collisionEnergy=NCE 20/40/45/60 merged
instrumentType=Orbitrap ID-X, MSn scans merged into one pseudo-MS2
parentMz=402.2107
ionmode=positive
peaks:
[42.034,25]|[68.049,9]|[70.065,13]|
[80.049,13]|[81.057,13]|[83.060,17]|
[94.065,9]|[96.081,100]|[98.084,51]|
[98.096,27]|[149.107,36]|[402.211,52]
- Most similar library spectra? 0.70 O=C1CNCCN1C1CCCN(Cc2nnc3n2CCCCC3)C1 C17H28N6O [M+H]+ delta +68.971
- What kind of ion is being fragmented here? [M+H]+
- Which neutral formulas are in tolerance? C12H28FN7O7 (0.0 ppm), C18H26F3N5O2 (-1.1 ppm), C14H32ClN5O6 (-1.7 ppm), C13H32FN7O2S2 (-2.2 ppm), C15H36ClN5OS2 (-3.9 ppm); 35 CHNOPSFCl formulas within 5 ppm
- Which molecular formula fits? C18H26F3N5O2
- Which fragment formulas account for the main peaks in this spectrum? 149.107 C9H13N2+, 98.084 C5H10N2+, 96.081 C6H10N+
- Any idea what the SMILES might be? CN1CCN(CC#CCOC2CCN(Cc3nnc(C(F)(F)F)o3)CC2)CC1
